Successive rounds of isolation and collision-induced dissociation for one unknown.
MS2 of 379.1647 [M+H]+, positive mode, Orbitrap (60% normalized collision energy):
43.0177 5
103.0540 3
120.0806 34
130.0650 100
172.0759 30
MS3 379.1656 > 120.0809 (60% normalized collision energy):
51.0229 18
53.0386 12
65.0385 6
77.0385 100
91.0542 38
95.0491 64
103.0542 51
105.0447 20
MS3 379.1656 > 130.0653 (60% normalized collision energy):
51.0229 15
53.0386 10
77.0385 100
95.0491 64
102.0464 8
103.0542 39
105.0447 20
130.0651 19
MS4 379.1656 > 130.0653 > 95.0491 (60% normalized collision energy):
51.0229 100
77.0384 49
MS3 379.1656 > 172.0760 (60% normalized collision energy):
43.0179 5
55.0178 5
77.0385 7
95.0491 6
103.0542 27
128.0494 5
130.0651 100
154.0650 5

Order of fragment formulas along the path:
C22H23N2O4+ -(C14H13NO4)-> C8H10N+
C22H23N2O4+ -(C13H15NO4)-> C9H8N+
C22H23N2O4+ -(C11H13NO3)-> C11H10NO+
{"formula": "C22H22N2O4", "class": "Amino acids, peptides, and analogues", "smiles": "CC(=O)c1cn(CCC(=O)NC(Cc2ccccc2)C(=O)O)c2ccccc12", "name": "EiM08-13451"}
